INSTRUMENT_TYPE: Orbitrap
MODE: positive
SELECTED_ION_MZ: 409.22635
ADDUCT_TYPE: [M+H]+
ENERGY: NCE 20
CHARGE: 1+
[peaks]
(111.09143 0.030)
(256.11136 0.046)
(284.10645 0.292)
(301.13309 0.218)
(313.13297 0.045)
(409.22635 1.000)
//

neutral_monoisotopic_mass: 408.2195
Which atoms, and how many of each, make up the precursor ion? C20H33N4O3S+
Annotated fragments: 313.13297 C13H21N4O3S+, 301.13309 C12H21N4O3S+, 284.10645 C12H18N3O3S+, 256.11136 C11H18N3O2S+, 111.09143 C6H11N2+
What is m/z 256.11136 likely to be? C11H18N3O2S+
Lost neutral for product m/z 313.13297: C7H12
Formula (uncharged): C20H32N4O3S
Sum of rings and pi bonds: 7
Detected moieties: amide; sulfonamide; piperidine; imidazole
What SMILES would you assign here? CC(C)n1cnc(S(=O)(=O)N2CCC(C(=O)NCCC3=CCCCC3)CC2)c1
What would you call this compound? N-[2-(CYCLOHEX-1-EN-1-YL)ETHYL]-1-{[1-(PROPAN-2-YL)-1H-IMIDAZOL-4-YL]SULFONYL}PIPERIDINE-4-CARBOXAMIDE
